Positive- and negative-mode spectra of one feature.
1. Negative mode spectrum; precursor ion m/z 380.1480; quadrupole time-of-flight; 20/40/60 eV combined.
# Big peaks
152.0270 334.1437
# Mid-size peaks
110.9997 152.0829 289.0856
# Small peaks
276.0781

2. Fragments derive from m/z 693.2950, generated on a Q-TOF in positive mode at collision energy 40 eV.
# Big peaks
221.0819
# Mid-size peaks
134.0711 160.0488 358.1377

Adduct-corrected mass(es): 335.1498 from 380.1480 as [M+HCOO]-; 335.1529 from 693.2950 as [2M+Na]+.
Formula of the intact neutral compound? C16H22ClN5O. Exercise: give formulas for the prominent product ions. from the [2M+Na]+ precursor, 221.0819 C13H9N4+, 160.0488 C6H7N3NaO+. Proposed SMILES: CN(C)CC(NC(=O)NCc1ccnn1C)c1ccc(Cl)cc1.
